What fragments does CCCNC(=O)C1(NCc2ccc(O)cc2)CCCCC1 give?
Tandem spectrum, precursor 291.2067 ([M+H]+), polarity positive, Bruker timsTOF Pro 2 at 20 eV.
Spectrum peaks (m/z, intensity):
> 30 % at m/z 98.0965,107.0493,185.1655.
5–30 % at m/z 168.1387.
≤ 5 % at m/z 204.1380,291.2065.
Collision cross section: 176.3
